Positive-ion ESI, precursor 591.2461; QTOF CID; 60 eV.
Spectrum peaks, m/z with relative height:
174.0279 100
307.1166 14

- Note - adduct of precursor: [2M+Na]+
- Which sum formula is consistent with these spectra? C15H16N4O2
- What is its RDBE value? 10
- Structure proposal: Cn1ccnc(NC(=O)N2CCc3ccccc3C2)c1=O
